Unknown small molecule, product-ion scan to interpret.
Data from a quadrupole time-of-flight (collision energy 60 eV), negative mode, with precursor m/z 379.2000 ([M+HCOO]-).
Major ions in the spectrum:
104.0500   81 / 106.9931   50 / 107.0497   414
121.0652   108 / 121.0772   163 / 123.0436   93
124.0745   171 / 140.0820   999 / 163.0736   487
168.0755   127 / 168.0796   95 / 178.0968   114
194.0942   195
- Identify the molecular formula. C17H26N4O3
- Tentative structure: Cn1nc(C2CC(O)C(CNC(=O)C=C3CCCC3)C2)n(C)c1=O
